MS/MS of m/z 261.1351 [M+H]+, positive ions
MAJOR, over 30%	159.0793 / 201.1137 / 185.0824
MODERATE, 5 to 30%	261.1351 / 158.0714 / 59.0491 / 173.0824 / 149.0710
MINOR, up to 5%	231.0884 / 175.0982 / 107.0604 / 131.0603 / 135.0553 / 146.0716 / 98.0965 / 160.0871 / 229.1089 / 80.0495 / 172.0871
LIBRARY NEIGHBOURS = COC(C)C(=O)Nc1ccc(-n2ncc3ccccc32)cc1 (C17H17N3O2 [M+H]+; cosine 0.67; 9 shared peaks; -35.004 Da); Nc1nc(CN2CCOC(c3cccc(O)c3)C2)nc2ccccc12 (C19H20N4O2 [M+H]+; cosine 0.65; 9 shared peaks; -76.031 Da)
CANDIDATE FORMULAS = C8H19F3N4S (-1.6 ppm), C13H16N4O2 (+1.9 ppm), C10H17FN4O3 (-2.5 ppm), C10H20ClF3N2 (+4.3 ppm); 6 CHNOPSFCl formulas within 5 ppm
FORMULA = C13H16N4O2
SMILES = CC(OC)C(=O)NCc1ccnc(-n2ccnc2)c1
INSTRUMENT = Orbitrap ID-X
COLLISION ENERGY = NCE 45
